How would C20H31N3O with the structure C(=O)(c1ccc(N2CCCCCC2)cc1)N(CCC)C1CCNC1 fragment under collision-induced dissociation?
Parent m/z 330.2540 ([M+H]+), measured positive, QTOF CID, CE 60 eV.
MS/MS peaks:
m/z;INTENSITY
202.123;1.000
174.128;0.233
118.066;0.159
132.081;0.102
120.081;0.088
91.055;0.084
92.050;0.079
146.096;0.074
CCS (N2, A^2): 191.3
